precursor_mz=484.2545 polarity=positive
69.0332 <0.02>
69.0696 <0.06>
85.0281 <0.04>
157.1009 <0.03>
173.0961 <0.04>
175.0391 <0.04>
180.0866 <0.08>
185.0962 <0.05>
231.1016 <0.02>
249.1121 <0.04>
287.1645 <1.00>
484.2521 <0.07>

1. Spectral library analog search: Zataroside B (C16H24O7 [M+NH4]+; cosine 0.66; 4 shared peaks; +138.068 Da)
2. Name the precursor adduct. [M+NH4]+
3. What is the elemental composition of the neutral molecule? C24H34O9
4. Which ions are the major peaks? 287.1645 C18H23O3+; 185.0962 C13H13O+; 173.0961 C12H13O+; 85.0281 C4H5O2+; 69.0696 C5H9+
5. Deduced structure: CC(C)=CCc1cc(OC2OC(CO)C(O)C(O)C2O)cc(CC=C(C)C)c1C(O)C(=O)O
6. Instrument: Orbitrap ID-X
7. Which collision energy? merged NCE 15/20/60
